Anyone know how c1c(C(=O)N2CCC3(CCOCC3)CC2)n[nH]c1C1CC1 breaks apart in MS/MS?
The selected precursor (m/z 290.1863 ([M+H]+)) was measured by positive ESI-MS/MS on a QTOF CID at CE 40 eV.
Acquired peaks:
+++ > 30 % at m/z 135.0561.
++ 5–30 % at m/z 77.0391, 156.1391.
+ ≤ 5 % at m/z 290.1873.
Ion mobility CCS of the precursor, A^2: 173.3
